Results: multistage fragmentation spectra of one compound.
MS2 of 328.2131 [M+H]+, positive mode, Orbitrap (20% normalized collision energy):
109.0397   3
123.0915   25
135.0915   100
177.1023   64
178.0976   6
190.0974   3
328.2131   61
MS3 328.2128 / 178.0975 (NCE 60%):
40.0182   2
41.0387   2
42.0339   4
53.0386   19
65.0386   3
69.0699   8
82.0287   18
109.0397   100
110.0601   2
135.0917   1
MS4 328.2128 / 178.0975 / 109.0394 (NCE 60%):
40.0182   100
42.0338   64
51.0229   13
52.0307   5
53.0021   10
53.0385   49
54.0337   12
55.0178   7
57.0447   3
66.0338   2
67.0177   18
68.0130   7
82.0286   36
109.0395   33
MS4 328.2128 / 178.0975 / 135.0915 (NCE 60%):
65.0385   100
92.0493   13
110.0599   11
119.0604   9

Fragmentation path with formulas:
C18H26N5O+, minus C9H14N2 gives C9H12N3O+, minus C4H7N gives C5H5N2O+
C18H26N5O+, minus C9H14N2 gives C9H12N3O+, minus CHNO gives C8H11N2+
Q: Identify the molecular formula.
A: C18H25N5O
Q: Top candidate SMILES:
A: Cc1c(C(=O)NCc2ncccc2N(C)C)cnn1C1CCCC1
